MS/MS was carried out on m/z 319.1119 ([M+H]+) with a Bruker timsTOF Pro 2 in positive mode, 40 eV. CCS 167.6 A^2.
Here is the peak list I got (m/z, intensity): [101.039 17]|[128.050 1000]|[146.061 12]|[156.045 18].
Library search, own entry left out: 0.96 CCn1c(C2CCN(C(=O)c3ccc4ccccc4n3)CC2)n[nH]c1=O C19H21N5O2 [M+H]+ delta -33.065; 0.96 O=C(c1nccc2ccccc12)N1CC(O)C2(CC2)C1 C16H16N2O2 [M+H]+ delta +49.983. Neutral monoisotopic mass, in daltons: 318.1038. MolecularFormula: C16H18N2O3S. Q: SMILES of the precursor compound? c1cc2ccccc2nc1C(=O)N1CCS(=O)(=O)C(C)C1C.
